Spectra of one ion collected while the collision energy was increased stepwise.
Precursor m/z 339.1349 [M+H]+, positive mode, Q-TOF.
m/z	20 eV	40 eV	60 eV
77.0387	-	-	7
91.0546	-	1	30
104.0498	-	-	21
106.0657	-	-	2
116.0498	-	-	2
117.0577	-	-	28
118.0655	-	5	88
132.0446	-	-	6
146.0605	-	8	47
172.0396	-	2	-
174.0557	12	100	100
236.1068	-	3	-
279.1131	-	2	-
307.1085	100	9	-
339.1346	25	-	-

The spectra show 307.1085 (C18H15N2O3+) as the strongest signal at low energy, with 174.0557 (C10H8NO2+) taking its place at high energy.
- Formula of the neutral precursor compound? C19H18N2O4
- Please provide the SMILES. COC(=O)c1ccc(C)c(NC(=O)c2ccc3c(c2)CCC(=O)N3)c1
- Any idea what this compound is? methyl 4-methyl-3-(2-oxo-1,2,3,4-tetrahydroquinoline-6-amido)benzoate
